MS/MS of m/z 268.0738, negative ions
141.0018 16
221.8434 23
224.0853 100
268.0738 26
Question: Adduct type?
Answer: [M-H]-
Question: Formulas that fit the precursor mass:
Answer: C8H17Cl2N5O (+0.2 ppm), C11H12FN3O4 (-0.4 ppm), C11H18ClF2NS (-2.1 ppm), C6H13ClFN7O2 (+2.8 ppm), C13H16ClNO3 (-3.0 ppm); 11 CHNOPSFCl formulas within 5 ppm
Question: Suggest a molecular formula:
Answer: C13H16ClNO3
Question: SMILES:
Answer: CC(C)(C)C(=O)NCc1ccc(Cl)c(C(=O)O)c1
Question: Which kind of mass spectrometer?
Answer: Orbitrap ID-X
Question: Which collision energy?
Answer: 20% (normalized)
